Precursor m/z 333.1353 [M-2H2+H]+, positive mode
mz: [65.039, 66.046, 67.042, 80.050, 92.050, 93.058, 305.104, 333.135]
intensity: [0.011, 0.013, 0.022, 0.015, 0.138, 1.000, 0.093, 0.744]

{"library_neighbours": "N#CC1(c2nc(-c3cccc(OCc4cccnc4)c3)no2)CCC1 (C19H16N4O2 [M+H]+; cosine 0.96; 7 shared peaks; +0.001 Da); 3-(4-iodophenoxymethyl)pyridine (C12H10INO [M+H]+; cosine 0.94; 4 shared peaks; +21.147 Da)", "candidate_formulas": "C13H26Cl2N6 (-0.8 ppm), C11H22ClFN8O (+1.2 ppm), C19H20N4O2 (+2.1 ppm), C18H25ClN2O2 (-3.4 ppm), C16H21F5N2 (-9.4 ppm); 44 CHNOPSFCl formulas within 10 ppm", "formula": "C18H25ClN2O2", "precursor_ion": "C18H22ClN2O2+", "fragments": "305.104 C16H18ClN2O2+; 93.058 C6H7N+; 92.050 C6H6N+", "rdbe": "7", "smiles": "CC1(C)C(NC(=O)Cc2ccc(Cl)cc2)CC1N1CCOCC1", "instrument": "Bruker timsTOF Pro 2", "collision_energy": "20/40/60 eV combined", "ccs": "175.5"}
